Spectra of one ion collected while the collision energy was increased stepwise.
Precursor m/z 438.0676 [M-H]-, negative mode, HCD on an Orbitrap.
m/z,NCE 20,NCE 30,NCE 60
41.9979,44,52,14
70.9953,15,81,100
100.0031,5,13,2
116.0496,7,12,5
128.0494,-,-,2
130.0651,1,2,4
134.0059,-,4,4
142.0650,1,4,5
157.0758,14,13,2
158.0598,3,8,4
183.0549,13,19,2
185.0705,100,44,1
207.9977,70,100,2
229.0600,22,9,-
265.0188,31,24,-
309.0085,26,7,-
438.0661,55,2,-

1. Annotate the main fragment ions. 229.0600 C12H9N2O3-, 157.0758 C10H9N2-, 116.0496 C8H6N-, 100.0031 C3H2NO3-, 41.9979 CNO-
2. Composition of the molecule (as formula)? C22H18ClN3O3S
3. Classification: Amino acids, peptides, and analogues
4. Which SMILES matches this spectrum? Cc1nc(-c2ccccc2Cl)sc1C(=O)NC(Cc1c[nH]c2ccccc12)C(=O)O
